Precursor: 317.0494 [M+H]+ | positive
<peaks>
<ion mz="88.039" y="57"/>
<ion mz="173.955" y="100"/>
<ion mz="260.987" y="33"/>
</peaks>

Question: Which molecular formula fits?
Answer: C12H17BrN2O3
Question: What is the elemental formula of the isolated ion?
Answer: C12H18BrN2O3+
Question: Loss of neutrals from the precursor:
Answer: C4H8 (butene) to 260.987
Question: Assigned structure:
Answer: CC(C)(C)OC(=O)NCCOc1cncc(Br)c1
Question: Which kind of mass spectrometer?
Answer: Orbitrap ID-X
Question: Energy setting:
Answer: NCE 20
